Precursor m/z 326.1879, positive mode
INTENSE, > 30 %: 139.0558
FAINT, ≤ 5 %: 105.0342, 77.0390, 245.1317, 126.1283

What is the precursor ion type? [M+H]+. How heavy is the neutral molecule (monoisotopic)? 325.1802. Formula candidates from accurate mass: C16H24FN3O3 (+1.4 ppm), C14H26F3N3S (+2.1 ppm), C9H27N9S2 (-7.6 ppm); 27 CHNOPSFCl formulas within 10 ppm. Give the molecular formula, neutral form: C16H24FN3O3. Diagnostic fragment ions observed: 77.0390 = phenyl. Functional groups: amide; methoxy; tertiary amine; benzene ring; morpholine; aryl fluoride. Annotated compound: 2-{[(3-fluoro-4-methoxyphenyl)methyl][(4-methylmorpholin-2-yl)methyl]amino}acetamide. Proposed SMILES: COc1ccc(CN(CC(N)=O)CC2CN(C)CCO2)cc1F. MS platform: Bruker timsTOF Pro 2. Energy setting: 40 eV. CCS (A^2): 170.3.
